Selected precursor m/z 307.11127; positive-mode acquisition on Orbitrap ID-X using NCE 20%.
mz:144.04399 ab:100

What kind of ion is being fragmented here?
[M+H]+
Neutral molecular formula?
C15H18N2O3S
Major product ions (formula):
144.04399 C9H6NO+
Structure, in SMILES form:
CS(=O)(=O)C1CCCN(C(=O)c2ccc3cc[nH]c3c2)C1
